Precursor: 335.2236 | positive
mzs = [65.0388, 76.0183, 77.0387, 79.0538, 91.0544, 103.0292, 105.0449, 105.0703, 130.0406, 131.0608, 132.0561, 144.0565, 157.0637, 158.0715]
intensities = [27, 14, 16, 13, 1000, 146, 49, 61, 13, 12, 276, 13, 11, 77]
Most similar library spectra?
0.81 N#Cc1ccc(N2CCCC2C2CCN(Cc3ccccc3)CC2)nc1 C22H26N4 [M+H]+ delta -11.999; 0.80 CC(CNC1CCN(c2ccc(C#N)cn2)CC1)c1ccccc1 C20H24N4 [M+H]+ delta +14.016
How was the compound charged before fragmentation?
[M+H]+
Neutral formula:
C21H26N4
Can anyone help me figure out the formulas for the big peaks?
132.0561 C7H6N3+; 103.0292 C6H3N2+; 91.0544 C7H7+
Which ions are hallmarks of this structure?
91.0544 = benzyl/tropylium
Identify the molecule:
6-{4-[(3-phenylbutan-2-yl)amino]piperidin-1-yl}pyridine-3-carbonitrile
Structure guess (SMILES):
C1CC(NC(C)C(C)c2ccccc2)CCN1c1ccc(C#N)cn1
Instrument:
Bruker timsTOF Pro 2
CE:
60 eV
Collision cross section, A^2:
184.4
